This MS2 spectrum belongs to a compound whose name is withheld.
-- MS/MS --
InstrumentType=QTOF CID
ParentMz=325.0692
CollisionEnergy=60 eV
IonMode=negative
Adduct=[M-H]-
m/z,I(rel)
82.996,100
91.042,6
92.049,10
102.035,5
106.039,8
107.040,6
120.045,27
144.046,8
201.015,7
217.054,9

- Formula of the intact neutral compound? C14H18N2O3S2
- Connectivity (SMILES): COc1cc(NCc2ccsc2)ccc1S(=O)(=O)N(C)C
